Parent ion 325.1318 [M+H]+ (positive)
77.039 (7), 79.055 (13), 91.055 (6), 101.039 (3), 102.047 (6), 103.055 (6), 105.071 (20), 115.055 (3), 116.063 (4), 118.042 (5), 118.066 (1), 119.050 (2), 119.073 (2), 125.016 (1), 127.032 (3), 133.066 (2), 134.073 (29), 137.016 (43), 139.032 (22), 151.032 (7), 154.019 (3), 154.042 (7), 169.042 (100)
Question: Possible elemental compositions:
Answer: C11H18F2N4O5 (0.0 ppm), C16H21ClN2O3 (+1.4 ppm), C10H21F4N2O3P (+6.0 ppm), C12H22F5O2P (-10.0 ppm); 49 CHNOPSFCl formulas within 10 ppm
Question: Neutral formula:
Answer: C16H21ClN2O3
Question: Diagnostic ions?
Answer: 91.055 = benzyl/tropylium, 77.039 = phenyl
Question: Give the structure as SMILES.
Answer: COCC(NC(=O)NC1C=CC(CO)C1)c1ccc(Cl)cc1
Question: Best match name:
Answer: 1-[1-(4-chlorophenyl)-2-methoxyethyl]-3-[(1S,4R)-4-(hydroxymethyl)cyclopent-2-en-1-yl]urea
Question: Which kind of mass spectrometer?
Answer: Bruker timsTOF Pro 2
Question: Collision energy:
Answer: 40 eV
Question: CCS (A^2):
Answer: 179.3
